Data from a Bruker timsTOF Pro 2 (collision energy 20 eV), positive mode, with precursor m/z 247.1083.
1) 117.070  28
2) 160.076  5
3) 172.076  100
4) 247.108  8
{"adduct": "[M+H]+", "formula": "C13H14N2O3", "fragments": "172.076 C11H10NO+; 160.076 C10H10NO+", "rdbe": "8", "smiles": "Cc1ccc(-c2cnc(CNC(=O)CO)o2)cc1", "name": "2-hydroxy-N-{[5-(4-methylphenyl)-1,3-oxazol-2-yl]methyl}acetamide"}
